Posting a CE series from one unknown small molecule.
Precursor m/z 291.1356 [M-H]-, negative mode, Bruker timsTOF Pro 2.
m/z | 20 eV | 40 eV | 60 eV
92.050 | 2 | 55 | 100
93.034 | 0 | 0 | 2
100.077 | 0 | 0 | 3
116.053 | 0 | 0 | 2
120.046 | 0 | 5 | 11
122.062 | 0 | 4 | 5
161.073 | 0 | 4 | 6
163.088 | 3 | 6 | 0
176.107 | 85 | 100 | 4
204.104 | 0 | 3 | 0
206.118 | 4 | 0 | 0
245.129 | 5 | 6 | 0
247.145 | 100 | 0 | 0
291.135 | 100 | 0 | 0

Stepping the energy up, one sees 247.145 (C14H19N2O2-) lose its lead to 92.050 (C6H6N-).
FORMULA: C15H20N2O4
SMILES: CC(C)CC(=O)Nc1ccc(C(=O)NC(C)C(=O)O)cc1
